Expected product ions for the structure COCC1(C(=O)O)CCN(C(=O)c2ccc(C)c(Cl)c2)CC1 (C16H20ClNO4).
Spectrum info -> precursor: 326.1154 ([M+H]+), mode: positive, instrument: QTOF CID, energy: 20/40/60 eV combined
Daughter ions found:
mz_array = [153.0108, 125.0162, 326.1160, 156.1026, 280.1110, 89.0397]
intensity_array = [1000, 566, 299, 175, 110, 85]
ann = ["C8H6ClO+", "C7H6Cl+", "C16H21ClNO4+", "C8H14NO2+", "C15H19ClNO2+", "C7H5+"]
Collision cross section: 176.8
